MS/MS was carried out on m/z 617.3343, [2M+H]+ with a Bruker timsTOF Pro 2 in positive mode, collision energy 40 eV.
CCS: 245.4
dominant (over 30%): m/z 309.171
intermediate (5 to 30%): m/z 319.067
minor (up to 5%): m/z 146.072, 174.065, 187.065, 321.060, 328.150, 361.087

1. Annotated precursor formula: C36H41N8O2+
2. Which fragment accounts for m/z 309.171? C18H21N4O+
3. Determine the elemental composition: C18H20N4O
4. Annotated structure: Cc1cc(C)c(NC(=O)CN(C)c2ccc(C#N)nc2)c(C)c1
